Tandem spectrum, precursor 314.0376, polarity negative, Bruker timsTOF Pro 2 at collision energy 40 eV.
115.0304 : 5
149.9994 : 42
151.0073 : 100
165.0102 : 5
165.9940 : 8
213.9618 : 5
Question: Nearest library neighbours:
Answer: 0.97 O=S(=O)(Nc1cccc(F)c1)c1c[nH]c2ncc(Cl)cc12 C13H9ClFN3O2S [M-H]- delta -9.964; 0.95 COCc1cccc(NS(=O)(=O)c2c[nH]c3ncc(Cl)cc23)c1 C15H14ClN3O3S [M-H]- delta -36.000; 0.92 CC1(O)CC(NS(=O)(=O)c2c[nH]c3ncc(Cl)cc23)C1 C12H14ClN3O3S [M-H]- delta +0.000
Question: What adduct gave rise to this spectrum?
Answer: [M-H]-
Question: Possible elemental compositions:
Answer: C12H14ClN3O3S (+1.4 ppm), C13H9F4N3S (-1.4 ppm), C13H9N5O3S (+7.2 ppm); 68 CHNOPSFCl formulas within 10 ppm
Question: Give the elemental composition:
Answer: C12H14ClN3O3S
Question: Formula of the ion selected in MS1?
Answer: C12H13ClN3O3S-
Question: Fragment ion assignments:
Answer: 213.9618 C7H3ClN2O2S-, 151.0073 C7H4ClN2-, 115.0304 C7H3N2-
Question: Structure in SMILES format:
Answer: C=CC(COC)NS(=O)(=O)c1c[nH]c2ncc(Cl)cc12
